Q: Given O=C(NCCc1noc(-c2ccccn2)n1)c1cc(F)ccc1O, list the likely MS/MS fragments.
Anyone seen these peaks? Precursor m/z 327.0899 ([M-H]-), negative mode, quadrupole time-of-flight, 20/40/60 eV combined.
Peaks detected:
327.0902 (I=1.000) <C16H12FN4O3->
146.0361 (I=0.497) <C7H4N3O->
171.0673 (I=0.325) <C9H7N4->
154.0308 (I=0.272) <C7H5FNO2->
309.0787 (I=0.217) <C16H10FN4O2->
189.0779 (I=0.181) <C9H9N4O->
111.0251 (I=0.152) <C6H4FO->
136.0205 (I=0.146) <C7H3FNO->
205.0413 (I=0.124)
274.0623 (I=0.048) <C16H8N3O2->
121.0412 (I=0.042)
136.0523 (I=0.038)
180.0469 (I=0.024) <C9H7FNO2->
103.0300 (I=0.023)
204.0576 (I=0.021) <C10H7FN3O->
